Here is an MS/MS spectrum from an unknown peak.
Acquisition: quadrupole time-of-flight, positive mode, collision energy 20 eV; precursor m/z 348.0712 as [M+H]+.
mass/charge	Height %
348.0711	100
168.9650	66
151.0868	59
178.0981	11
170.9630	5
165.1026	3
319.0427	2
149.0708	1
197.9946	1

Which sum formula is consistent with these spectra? C16H18BrN3O
Structure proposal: COCc1ncc2c(n1)CCN(Cc1ccccc1Br)C2
